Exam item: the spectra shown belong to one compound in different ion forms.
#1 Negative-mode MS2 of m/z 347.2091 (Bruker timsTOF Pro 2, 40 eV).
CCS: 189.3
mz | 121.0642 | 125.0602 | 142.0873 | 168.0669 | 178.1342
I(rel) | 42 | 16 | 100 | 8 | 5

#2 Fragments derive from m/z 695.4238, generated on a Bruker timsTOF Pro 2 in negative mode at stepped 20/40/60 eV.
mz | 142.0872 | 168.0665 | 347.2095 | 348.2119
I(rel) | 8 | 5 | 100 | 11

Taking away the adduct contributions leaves 348.2164 from 347.2091 as [M-H]-; 348.2155 from 695.4238 as [2M-H]-.
formula: C18H28N4O3
fragments: from the [2M-H]- precursor, 347.2095 C18H27N4O3-; 168.0665 C8H10NO3-; 142.0872 C7H12NO2-
smiles: C1CC(C(=O)O)CCC1NC(=O)Nc1cnn(C(C)CC)c1C1CC1
name: 4-({[1-(butan-2-yl)-5-cyclopropyl-1H-pyrazol-4-yl]carbamoyl}amino)cyclohexane-1-carboxylic acid
